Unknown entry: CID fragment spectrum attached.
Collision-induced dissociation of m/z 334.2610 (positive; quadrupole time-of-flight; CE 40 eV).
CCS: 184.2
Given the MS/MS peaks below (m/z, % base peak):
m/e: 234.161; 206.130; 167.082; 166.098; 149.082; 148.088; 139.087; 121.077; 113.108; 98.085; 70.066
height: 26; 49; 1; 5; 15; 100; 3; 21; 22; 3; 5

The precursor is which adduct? [M+H]+
Elemental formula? C18H31N5O
Deduced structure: CN1CCN(CCC(C)(C)NC(=O)c2cc(N(C)C)ccn2)CC1
